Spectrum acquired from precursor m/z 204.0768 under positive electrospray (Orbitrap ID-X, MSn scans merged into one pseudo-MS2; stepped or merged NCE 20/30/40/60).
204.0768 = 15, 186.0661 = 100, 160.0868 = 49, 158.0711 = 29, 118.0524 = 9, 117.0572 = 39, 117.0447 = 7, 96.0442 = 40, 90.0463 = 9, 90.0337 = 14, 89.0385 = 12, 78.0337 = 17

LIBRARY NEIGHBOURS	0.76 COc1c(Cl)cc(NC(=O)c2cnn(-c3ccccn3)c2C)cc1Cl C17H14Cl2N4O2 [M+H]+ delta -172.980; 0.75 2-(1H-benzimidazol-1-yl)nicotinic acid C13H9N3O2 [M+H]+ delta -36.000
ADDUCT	[M+H]+
NEUTRAL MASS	203.0695
CANDIDATE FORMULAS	C10H9N3O2 (+0.2 ppm), C7H13ClF3N (+3.3 ppm), C5H12F3N3S (-4.3 ppm), C5H10ClN7 (+4.4 ppm)
FORMULA	C10H9N3O2
NEUTRAL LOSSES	H2O (water) to 186.0661; CO2 (carbon dioxide) to 160.0868; CH2O2 (formic acid (or H2O + CO)) to 158.0711
RDBE	8
SMILES	Cc1cc(C(=O)O)nn1-c1ccccn1
